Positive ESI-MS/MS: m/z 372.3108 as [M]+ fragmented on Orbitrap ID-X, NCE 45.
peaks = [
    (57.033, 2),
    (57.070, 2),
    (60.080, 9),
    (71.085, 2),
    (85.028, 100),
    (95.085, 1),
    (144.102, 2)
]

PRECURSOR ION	C21H42NO4+
FRAGMENTS	85.028 C4H5O2+, 60.080 C3H10N+
FORMULA	C21H42NO4+
SMILES	CCCCCCCCCCCCCC(=O)OC(CC(=O)O)C[N+](C)(C)C
NAME	Tetradecanoylcarnitine
REPORTED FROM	Homo sapiens
